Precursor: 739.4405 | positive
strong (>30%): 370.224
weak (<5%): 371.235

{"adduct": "[2M+H]+", "formula": "C20H27N5O2", "precursor_ion": "C40H55N10O4+", "fragments": "370.224 C20H28N5O2+", "instrument": "Bruker timsTOF Pro 2", "collision_energy": "20 eV", "ccs": "274.4"}
